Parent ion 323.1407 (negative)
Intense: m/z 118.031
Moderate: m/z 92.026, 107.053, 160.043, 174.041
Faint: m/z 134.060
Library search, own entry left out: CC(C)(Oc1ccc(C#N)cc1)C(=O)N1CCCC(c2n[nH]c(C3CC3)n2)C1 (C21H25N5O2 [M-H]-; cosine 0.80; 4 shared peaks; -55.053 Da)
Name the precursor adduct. [M-H]-
Neutral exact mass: 324.1474
Possible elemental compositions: C10H22FN6O3P (+1.5 ppm), C19H20N2O3 (+1.8 ppm), C17H22F2N2S (+2.5 ppm); 41 CHNOPSFCl formulas within 10 ppm
Suggest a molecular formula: C19H20N2O3
Peak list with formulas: 160.043 C9H6NO2-; 118.031 C7H4NO-; 92.026 C6H4O-
SMILES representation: C(=O)(Cc1noc2ccccc12)NC(C)c1cccc(OCC)c1
Instrument: Bruker timsTOF Pro 2
Energy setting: 60 eV
Collision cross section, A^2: 179.8
